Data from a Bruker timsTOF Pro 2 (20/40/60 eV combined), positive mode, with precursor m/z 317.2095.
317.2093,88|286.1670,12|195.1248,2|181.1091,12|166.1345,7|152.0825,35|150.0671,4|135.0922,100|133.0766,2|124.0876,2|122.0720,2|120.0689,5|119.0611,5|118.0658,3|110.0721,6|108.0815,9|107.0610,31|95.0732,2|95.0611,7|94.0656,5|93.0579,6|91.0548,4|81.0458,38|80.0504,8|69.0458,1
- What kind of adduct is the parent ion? [M+H]+
- Which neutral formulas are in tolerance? C13H25FN6O2 (-0.2 ppm), C16H24N6O (+3.4 ppm), C21H26F2 (+6.2 ppm), C15H28N2O5 (+7.6 ppm); 17 CHNOPSFCl formulas within 10 ppm
- What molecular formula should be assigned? C16H24N6O
- Substructures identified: tertiary amine, pyrazole
- Output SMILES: CN(Cc1ccnn1CC1CC1)CC1OCCC1c1ncn[nH]1
